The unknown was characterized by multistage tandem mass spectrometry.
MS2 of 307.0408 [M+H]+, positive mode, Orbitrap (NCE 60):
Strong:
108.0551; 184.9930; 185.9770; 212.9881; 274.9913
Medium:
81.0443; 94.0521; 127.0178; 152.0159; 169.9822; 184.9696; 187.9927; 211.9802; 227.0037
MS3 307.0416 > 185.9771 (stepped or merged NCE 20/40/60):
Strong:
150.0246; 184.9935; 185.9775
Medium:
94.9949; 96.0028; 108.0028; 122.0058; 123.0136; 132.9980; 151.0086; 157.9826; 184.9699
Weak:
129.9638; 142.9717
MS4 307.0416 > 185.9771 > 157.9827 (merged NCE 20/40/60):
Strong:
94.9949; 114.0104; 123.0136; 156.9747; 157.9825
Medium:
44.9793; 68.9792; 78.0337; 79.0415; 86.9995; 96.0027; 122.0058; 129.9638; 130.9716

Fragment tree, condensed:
C13H12ClN4OS+ -(C6H7N3)-> C7H5ClNOS+ -(CO)-> C6H5ClNS+
1. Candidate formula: C13H11ClN4OS
2. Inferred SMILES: COc1ccc(Cl)c2sc(NCc3ncccn3)nc12
